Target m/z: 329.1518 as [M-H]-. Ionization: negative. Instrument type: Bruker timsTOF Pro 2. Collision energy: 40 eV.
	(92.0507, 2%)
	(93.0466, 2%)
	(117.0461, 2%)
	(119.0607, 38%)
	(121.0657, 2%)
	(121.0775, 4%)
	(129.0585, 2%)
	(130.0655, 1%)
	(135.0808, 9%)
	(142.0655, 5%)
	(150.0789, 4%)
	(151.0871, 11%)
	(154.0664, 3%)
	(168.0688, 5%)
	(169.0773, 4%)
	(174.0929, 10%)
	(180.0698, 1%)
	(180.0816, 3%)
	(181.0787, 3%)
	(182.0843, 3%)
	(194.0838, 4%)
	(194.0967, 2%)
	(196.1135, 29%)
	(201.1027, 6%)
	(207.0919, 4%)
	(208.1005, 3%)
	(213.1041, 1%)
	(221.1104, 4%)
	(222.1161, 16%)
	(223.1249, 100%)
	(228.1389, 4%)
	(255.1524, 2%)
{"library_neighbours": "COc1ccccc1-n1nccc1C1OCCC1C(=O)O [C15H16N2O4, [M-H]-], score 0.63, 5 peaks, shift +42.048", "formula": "C18H22N2O4", "fragments": "223.1249 C15H15N2-, 151.0871 C8H11N2O-, 142.0655 C10H8N-, 135.0808 C9H11O-, 119.0607 C7H7N2-", "rdbe": "9", "groups": "carboxylic acid; methoxy; benzene ring; pyrazole", "smiles": "c1cc(COC)cc(Cn2cc(C3OCCCC3C(=O)O)cn2)c1"}
